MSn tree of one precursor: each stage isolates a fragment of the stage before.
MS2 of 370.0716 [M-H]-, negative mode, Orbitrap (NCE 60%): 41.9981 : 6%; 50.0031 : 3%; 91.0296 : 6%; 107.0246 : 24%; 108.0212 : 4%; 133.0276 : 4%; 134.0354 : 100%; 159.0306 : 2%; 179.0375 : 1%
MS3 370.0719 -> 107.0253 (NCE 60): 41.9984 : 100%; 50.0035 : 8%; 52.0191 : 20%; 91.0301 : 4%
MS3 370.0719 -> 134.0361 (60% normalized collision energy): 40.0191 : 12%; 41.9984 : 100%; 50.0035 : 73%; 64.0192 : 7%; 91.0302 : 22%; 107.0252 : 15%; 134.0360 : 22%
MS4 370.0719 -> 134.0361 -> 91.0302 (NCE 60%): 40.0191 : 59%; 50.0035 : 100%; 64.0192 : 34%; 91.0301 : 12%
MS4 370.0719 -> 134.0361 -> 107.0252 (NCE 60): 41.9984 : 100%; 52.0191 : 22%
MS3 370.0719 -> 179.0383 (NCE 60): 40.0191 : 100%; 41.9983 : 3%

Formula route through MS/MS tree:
C17H13ClN5O3- -(C12H10ClN3O2)-> C5H3N2O-
C17H13ClN5O3- -(C11H9ClN2O2)-> C6H4N3O- -(CHNO)-> C5H3N2-
C17H13ClN5O3- -(C11H9ClN2O2)-> C6H4N3O- -(CHN)-> C5H3N2O-
C17H13ClN5O3- -(C8H5N3O3)-> C9H8ClN2-
{"formula": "C17H14ClN5O3", "smiles": "O=C(NC1CCN(c2cccc(Cl)c2)C1=O)c1ccc2[nH]c(=O)[nH]c2n1"}
